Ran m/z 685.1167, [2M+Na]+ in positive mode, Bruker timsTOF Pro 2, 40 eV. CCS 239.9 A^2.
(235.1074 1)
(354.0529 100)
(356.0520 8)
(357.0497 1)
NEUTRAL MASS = 331.0627
FORMULA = C15H13N3O4S
